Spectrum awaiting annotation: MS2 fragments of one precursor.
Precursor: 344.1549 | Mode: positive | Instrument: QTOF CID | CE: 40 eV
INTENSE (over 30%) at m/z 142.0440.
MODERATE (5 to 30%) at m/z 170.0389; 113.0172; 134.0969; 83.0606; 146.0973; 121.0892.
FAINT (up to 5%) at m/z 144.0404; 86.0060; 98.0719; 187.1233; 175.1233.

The [M+H]+ assignment implies a neutral mass of 344.1549 - 1.0073 = 343.1476 Da.
Taking C17H21N5OS from the 50 candidates at 10 ppm (+2.7 ppm error, RDBE 10).
Assign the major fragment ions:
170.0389 C6H8N3OS+, loss of C11H14N2
146.0973 C10H12N+, loss of C7H10N4OS
142.0440 C5H8N3S+, loss of C12H14N2O
134.0969 C9H12N+, loss of C8H10N4OS
121.0892 C8H11N+, loss of C9H11N4OS
113.0172 C4H5N2S+, loss of C13H17N3O
83.0606 C4H7N2+, loss of C13H15N3OS
Bond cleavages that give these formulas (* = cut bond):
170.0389 *C(=O)CSc1nnc(CC)[nH]1
146.0973 *CCN(*)c1ccc(C)c(C)c1
142.0440 *CSc1nnc(CC)[nH]1
134.0969 *CN(*)c1ccc(C)c(C)c1
Structure: CCc1nnc(SCC(=O)N(CCC#N)c2ccc(C)c(C)c2)[nH]1 (C17H21N5OS).
